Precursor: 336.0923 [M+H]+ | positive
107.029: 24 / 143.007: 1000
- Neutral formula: C16H15ClFN3O2
- Best-matching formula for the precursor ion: C16H16ClFN3O2+
- Connectivity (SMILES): CN(Cc1c(F)cccc1Cl)C(=O)c1cc(=O)[nH]c(C2CC2)n1
- MS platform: Bruker timsTOF Pro 2
- Energy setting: 40 eV
- CCS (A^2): 175.5
